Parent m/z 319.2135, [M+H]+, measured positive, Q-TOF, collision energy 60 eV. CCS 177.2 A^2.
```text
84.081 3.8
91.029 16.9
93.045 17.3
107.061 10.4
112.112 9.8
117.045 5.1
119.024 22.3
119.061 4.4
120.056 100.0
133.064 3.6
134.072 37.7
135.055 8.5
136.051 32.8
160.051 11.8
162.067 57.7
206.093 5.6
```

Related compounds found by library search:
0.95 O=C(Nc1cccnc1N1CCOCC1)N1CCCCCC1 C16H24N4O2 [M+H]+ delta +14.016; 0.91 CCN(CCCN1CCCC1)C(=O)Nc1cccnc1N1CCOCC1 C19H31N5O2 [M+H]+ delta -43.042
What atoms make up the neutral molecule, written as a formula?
C17H26N4O2
What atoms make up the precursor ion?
C17H27N4O2+
Which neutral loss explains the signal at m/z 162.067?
C9H19NO
Name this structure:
N-[2-(morpholin-4-yl)pyridin-3-yl]azocane-1-carboxamide
Can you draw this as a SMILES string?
O=C(Nc1cccnc1N1CCOCC1)N1CCCCCCC1
